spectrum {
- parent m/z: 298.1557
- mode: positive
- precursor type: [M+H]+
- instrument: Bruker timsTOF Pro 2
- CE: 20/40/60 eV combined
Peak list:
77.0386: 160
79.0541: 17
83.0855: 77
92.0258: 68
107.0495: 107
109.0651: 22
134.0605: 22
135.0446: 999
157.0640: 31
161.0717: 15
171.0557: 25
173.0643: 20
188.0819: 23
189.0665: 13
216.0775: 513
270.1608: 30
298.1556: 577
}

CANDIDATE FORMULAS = C17H19N3O2 (+2.3 ppm), C9H24ClN7S (-6.1 ppm), C12H19F4N3O (+6.7 ppm), C13H25ClFNO3 (-7.7 ppm); 22 CHNOPSFCl formulas within 10 ppm
FORMULA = C17H19N3O2
PRECURSOR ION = C17H20N3O2+
FRAGMENTS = 216.0775 C11H10N3O2+, 107.0495 C7H7O+, 92.0258 C4H2N3+, 83.0855 C6H11+, 77.0386 C6H5+
DIAGNOSTIC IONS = 77.0386 = phenyl
SMILES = COc1ccc(-c2nc(C#N)c(NC3CCCCC3)o2)cc1
